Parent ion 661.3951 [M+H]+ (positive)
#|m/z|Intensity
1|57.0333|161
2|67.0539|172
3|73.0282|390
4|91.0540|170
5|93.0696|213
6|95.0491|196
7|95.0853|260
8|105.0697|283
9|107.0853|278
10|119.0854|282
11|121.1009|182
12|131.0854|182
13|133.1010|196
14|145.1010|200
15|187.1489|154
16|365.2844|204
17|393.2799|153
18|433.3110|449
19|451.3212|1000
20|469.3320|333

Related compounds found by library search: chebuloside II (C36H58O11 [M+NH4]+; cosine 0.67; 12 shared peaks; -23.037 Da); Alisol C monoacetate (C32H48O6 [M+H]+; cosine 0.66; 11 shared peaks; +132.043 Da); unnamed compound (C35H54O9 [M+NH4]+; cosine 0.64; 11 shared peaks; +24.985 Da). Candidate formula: C37H56O10. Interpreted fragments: 469.3320 C30H45O4+, 451.3212 C30H43O3+, 433.3110 C30H41O2+, 105.0697 C8H9+, 73.0282 C3H5O2+. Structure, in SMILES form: CC(=O)OC1CC23CC24CCC(OC2OCC(O)C(O)C2O)C(C)(C)C4CCC3C2(C)CC3OC4(CC(C)C3C12C)OCC1(C)OC14. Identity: 26-Deoxyactein. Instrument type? Orbitrap ID-X, MSn scans merged into one pseudo-MS2. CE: NCE 15/20/40/60 merged.
